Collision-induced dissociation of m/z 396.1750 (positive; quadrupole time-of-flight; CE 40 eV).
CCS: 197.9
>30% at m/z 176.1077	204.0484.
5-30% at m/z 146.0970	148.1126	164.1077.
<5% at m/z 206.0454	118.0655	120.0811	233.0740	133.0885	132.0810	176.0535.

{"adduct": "[M+H]+", "neutral_mass": "395.1667", "candidate_formulas": "C16H31Cl2N5S (0.0 ppm), C22H25N3O2S (+2.5 ppm), C19H24ClF2N5 (-2.8 ppm); 98 CHNOPSFCl formulas within 10 ppm", "formula": "C22H25N3O2S", "fragments": "204.0484 C11H10NOS+, 176.1077 C11H14NO+, 146.0970 C10H12N+", "smiles": "Cc1cc(C)c2c(C)c(C(=O)NCc3ccccc3N3CCOCC3)sc2n1"}
